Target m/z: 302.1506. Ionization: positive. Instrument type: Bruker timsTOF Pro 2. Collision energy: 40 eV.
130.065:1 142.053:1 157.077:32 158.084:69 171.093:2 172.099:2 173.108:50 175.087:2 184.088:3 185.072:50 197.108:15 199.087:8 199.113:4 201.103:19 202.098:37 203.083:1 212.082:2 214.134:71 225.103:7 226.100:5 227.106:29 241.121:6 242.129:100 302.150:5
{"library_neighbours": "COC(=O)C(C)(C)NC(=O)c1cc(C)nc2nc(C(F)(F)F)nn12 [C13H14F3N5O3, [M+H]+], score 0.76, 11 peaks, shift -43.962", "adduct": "[M+H]+", "neutral_mass": "301.1426", "formula": "C16H19N3O3", "fragments": "242.129 C14H16N3O+; 214.134 C13H16N3+; 202.098 C11H12N3O+; 185.072 C11H9N2O+; 158.084 C10H10N2+", "name": "methyl 2-[(2,3-dimethylquinoxalin-6-yl)formamido]-2-methylpropanoate", "smiles": "COC(=O)C(C)(C)NC(=O)c1ccc2nc(C)c(C)nc2c1"}
